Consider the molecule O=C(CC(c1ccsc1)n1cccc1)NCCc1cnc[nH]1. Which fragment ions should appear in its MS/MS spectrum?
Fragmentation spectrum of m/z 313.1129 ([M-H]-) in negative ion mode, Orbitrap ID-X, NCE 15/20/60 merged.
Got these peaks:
41.998	14 CNO-;
66.034	18 C4H4N-;
81.045	15 C4H5N2-;
93.045	5 C5H5N2-;
152.017	19;
246.071	100 C12H12N3OS-;
313.113	3 C16H17N4OS-
